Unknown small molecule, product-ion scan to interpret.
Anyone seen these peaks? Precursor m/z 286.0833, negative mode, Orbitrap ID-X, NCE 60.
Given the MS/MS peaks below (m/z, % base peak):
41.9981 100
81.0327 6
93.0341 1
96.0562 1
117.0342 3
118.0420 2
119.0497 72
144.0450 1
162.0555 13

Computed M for [M-H]-: 286.0833 + 1.0073 = 287.0906
Neutral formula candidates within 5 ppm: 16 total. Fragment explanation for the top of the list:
C14H13N3O4 -0.1 ppm, 100%
C9H14ClN7O2 +2.9 ppm, 100%
C8H14N7O3P +3.5 ppm, 100%
C11H14FN3O5 -4.1 ppm, 100%
Tie-break: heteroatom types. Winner C14H13N3O4 (-0.1 ppm, RDBE 10); runner-up C9H14ClN7O2 needs more element kinds.
So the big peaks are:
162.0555 C9H8NO2-, loss of C5H4N2O2
119.0497 C8H7O-, loss of C6H5N3O3
81.0327 C3H3N3-, loss of C11H9O4
41.9981 CNO-, loss of C13H12N2O3; cyanate
Best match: C1Cc2cc(C(=O)Nc3ccn(CC(=O)O)n3)ccc2O1 [C14H13N3O4]
